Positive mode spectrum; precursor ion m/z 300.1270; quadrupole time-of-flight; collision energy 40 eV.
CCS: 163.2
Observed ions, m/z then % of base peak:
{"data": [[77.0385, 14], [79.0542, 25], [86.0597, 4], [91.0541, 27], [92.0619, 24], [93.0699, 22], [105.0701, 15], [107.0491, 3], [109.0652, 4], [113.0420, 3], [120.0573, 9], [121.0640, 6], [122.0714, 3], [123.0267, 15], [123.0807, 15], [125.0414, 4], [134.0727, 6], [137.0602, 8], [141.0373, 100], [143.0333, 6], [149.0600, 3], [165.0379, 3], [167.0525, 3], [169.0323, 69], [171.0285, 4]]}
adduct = [M+H]+
formula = C14H21NO4S
smiles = C1COCCN1S(=O)(=O)c1cc(C)c(C)cc1OCC
